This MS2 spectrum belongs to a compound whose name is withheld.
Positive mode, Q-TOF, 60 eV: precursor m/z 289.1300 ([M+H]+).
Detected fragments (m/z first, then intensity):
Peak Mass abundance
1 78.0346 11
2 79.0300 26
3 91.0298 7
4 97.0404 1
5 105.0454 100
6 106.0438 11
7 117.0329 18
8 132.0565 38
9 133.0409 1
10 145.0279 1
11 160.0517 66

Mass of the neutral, [M+H]+ basis: 289.1300 - 1.0073 = 288.1227 Da
With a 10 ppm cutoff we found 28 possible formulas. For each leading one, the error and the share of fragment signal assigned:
C14H16N4O3 +1.7 ppm, 96%
C11H17FN4O4 -2.3 ppm, 93%
C9H17ClN8O +4.6 ppm, 94%
C8H17N8O2P +5.3 ppm, 96%
Coverage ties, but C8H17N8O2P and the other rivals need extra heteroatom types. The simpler C14H16N4O3 is right (+1.7 ppm; RDBE 9).
Taking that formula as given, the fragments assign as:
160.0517 C8H6N3O+, loss of C6H11NO2
132.0565 C7H6N3+, loss of C7H11NO3
Bond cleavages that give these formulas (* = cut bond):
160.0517 *C(=O)c1c(C)nn2cccnc12
132.0565 *c1c(C)nn2cccnc12
Structure: Cc1nn2cccnc2c1C(=O)N1CCC(C)(C(=O)O)C1 (C14H16N4O3).
